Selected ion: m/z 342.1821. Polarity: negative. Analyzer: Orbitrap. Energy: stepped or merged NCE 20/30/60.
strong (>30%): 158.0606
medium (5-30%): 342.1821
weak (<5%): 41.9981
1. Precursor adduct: [M-H]-
2. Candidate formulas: C19H25N3O3 (-0.6 ppm), C10H27FN7O3P (-1.0 ppm), C13H31Cl2N5O (-3.5 ppm), C12H22FN9O2 (+3.9 ppm), C16H26FN3O4 (-4.0 ppm); 18 CHNOPSFCl formulas within 5 ppm
3. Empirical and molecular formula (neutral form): C19H25N3O3
4. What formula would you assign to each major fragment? 158.0606 C10H8NO-
5. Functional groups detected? amide; benzene ring; pyridine
6. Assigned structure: c1c(CC(=O)NCCCC(=O)N(CC)CC)[nH]c(=O)c2ccccc12
